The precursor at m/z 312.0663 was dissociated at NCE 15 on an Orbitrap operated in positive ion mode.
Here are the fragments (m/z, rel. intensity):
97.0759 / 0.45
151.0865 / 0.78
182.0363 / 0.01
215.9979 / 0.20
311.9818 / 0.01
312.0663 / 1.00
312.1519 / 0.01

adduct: [M+H]+
neutral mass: 311.0592
fragments: 215.9979 C9H8Cl2NO+, 151.0865 C8H11N2O+, 97.0759 C5H9N2+
formula: C14H15Cl2N3O
rdbe: 8
smiles: Cc1cc(C)n(CCC(=O)Nc2cc(Cl)cc(Cl)c2)n1
